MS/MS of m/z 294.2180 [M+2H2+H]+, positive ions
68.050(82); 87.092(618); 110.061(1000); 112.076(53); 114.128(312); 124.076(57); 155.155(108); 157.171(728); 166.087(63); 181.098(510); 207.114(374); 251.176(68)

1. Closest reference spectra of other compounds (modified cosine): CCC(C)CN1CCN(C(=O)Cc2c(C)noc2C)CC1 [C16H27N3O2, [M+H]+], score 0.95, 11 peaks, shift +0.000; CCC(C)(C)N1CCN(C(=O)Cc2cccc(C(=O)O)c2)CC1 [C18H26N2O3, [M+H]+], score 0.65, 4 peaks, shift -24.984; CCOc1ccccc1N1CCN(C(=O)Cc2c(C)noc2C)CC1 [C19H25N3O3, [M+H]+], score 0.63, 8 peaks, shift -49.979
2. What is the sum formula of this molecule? C16H23N3O2
3. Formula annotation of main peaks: 207.114 C11H15N2O2+, 181.098 C9H13N2O2+, 124.076 C7H10NO+, 110.061 C6H8NO+, 68.050 C4H6N+
4. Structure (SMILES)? CC1=C(C)CN(C(=O)c2n[nH]c3c2CC(C)OC3C)CC1
5. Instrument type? Bruker timsTOF Pro 2
6. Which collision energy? 40 eV
7. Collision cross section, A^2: 173.2
